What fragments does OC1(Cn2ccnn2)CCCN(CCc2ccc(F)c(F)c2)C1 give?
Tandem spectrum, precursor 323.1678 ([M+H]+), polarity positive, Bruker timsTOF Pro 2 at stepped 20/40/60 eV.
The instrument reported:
mz,intensity,formula
75.023,5,C6H3+
91.055,8,C7H7+
96.081,6,C6H10N+
101.039,34,C8H5+
109.089,5,
110.097,12,C7H12N+
115.036,8,C6H5F2+
121.045,18,C8H6F+
141.052,99,C8H7F2+
170.078,4,C9H10F2N+
184.094,8,C10H12F2N+
224.125,6,C13H16F2N+
236.125,42,C14H16F2N+
238.140,14,C14H18F2N+
254.136,19,C14H18F2NO+
323.169,100,C16H21F2N4O+
